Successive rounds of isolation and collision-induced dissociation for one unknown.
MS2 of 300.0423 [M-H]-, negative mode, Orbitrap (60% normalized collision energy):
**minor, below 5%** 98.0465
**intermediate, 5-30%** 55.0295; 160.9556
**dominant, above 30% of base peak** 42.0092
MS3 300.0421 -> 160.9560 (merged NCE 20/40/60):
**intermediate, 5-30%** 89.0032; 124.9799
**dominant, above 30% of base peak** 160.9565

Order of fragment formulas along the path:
C11H12Cl2N5O- -(C5H9N5)-> C6H3Cl2O-
formula	C11H13Cl2N5O
smiles	O(CC)c1c(Cl)cc(Cl)cc1CNc1nnnn1C
